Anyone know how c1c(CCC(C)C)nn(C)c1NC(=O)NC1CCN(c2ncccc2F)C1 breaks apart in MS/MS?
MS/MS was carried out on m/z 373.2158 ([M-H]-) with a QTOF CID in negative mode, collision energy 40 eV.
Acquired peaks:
msms = {166.1354: (100, "C9H16N3-"), 151.1113: 39, 94.0439: 2, 94.0399: (5, "C4H4N3-")}
CCS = 207.3
